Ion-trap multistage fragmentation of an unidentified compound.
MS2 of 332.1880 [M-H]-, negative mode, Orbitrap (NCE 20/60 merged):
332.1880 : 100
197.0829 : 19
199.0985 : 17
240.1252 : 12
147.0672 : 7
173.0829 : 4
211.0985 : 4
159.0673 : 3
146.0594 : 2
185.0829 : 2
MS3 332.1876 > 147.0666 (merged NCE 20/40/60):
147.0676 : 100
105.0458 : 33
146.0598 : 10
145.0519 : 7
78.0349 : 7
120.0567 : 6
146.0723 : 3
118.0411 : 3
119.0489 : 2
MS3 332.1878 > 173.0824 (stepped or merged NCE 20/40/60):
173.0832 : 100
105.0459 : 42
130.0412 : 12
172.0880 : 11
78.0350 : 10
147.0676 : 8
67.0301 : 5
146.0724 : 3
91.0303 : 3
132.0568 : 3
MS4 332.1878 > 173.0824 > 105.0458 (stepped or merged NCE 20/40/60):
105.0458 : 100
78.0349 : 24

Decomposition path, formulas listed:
C20H22N5- -(C13H15N)-> C7H7N4-
C20H22N5- -(C11H13N)-> C9H9N4-
Formula: C20H23N5
Smiles: Cc1cc2ncnc(N3CC4CN(Cc5ccccc5)CC4C3)c2[nH]1
Name: 2-benzyl-5-{6-methyl-5H-pyrrolo[3,2-d]pyrimidin-4-yl}-octahydropyrrolo[3,4-c]pyrrole
